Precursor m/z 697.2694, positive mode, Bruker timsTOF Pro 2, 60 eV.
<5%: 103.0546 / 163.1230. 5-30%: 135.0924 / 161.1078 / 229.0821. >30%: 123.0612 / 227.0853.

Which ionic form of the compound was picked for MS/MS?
[2M+H]+
Which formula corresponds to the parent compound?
C18H21FN2O2S
What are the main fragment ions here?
161.1078 C10H13N2+, 103.0546 C8H7+
Ring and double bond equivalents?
9
Assigned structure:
Cc1ccc(NC(C)c2ccccc2F)cc1N1CCCS1(=O)=O
